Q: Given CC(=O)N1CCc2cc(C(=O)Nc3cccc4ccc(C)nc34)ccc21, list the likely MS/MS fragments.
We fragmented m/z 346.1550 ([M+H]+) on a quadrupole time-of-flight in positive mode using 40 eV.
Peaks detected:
146.061:999[C9H8NO+] 188.071:443[C11H10NO2+] 118.066:70[C8H8N+] 328.145:22[C21H18N3O+]
CCS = 186.9
